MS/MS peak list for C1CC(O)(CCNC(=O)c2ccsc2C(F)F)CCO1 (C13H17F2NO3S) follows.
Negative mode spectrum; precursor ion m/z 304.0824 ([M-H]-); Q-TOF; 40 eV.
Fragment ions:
82.9962,11% / 86.9713,4% / 92.9806,11% / 107.9915,3% / 112.9873,100% / 132.9935,31% / 134.0074,7% / 135.9866,11% / 136.0233,9% / 154.9860,5% / 164.0182,32% / 216.0491,2% / 264.0700,2%
CCS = 167.2
